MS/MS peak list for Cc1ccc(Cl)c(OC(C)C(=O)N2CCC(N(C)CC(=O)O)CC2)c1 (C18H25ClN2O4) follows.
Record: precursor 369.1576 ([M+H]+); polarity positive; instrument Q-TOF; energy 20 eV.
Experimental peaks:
84.0815 | 15 = C5H10N+
102.0551 | 3 = C4H8NO2+
110.0974 | 8 = C7H12N+
138.0913 | 3 = C8H12NO+
139.0988 | 4 = C8H13NO+
169.0422 | 12 = C9H10ClO+
198.0675 | 2 = C10H13ClNO+
226.0625 | 2 = C11H13ClNO2+
252.1158 | 5 = C14H19ClNO+
268.1106 | 5 = C14H19ClNO2+
280.1105 | 55 = C15H19ClNO2+
351.1494 | 2 = C18H24ClN2O3+
369.1570 | 100 = C18H26ClN2O4+
